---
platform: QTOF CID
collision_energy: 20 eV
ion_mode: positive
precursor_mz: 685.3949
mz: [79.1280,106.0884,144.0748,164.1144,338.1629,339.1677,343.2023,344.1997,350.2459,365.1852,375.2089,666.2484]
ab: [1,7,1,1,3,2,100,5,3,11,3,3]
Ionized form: [2M+H]+. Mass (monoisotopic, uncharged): 342.1943. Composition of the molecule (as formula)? C20H26N2O3. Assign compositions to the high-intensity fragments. 343.2023 C20H27N2O3+. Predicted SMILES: c1(C(NC(=O)NCC(O)COC)c2ccccc2C)ccccc1C.
